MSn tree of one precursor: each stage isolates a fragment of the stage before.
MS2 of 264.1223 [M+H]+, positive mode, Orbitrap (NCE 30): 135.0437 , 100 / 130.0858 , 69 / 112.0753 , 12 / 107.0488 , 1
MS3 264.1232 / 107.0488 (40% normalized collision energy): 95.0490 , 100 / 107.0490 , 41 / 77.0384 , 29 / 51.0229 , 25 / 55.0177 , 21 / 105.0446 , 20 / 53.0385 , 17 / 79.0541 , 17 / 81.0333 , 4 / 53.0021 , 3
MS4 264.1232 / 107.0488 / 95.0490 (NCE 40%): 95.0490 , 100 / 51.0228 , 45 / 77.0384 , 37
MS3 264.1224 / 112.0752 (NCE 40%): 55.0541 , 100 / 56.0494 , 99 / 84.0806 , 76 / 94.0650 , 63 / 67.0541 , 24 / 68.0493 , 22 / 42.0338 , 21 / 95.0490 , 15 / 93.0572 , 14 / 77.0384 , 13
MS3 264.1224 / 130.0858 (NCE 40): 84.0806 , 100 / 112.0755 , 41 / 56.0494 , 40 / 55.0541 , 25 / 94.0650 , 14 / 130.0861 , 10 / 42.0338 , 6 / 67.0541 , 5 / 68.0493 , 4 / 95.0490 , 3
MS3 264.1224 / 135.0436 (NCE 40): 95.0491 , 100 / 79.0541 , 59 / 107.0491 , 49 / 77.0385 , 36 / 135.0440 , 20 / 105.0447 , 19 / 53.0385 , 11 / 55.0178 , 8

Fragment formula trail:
C14H18NO4+, minus C7H11NO3 gives C7H7O+, minus C gives C6H7O+
C14H18NO4+, minus C8H8O3 gives C6H10NO+
C14H18NO4+, minus C8H6O2 gives C6H12NO2+
C14H18NO4+, minus C6H11NO2 gives C8H7O2+
- Elemental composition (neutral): C14H17NO4
- Annotation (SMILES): Cc1ccc(O)c(C(=O)N2CCC(C(=O)O)CC2)c1
